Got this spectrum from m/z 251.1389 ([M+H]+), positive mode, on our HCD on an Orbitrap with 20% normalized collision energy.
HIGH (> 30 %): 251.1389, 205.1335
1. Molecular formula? C13H18N2O3
2. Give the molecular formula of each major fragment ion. 205.1335 C12H17N2O+
3. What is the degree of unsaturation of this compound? 6
4. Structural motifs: carboxylic acid, amide, pyridine
5. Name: (2R)-4-methyl-2-[(5-methylpyridin-3-yl)formamido]pentanoic acid
6. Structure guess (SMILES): C(=O)(O)C(CC(C)C)NC(=O)c1cncc(C)c1
